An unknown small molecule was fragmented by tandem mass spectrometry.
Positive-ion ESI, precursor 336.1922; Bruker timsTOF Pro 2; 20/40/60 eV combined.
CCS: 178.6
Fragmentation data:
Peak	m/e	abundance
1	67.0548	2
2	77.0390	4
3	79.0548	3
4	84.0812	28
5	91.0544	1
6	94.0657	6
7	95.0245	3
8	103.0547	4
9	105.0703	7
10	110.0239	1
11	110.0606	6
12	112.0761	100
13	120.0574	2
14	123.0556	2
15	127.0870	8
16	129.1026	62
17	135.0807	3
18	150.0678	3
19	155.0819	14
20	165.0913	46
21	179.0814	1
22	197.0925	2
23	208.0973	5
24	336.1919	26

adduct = [M+H]+
formula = C17H25N3O4
groups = amide; methoxy; urea; benzene ring; piperidine
smiles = COc1ccc(CCNC(=O)N2CCC(C(N)=O)CC2)c(OC)c1
